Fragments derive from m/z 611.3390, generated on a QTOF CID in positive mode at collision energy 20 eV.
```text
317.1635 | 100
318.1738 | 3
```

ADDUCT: [2M+Na]+
FORMULA: C16H23FN2O2
PRECURSOR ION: C32H46F2N4NaO4+
FRAGMENTS: 317.1635 C16H23FN2NaO2+
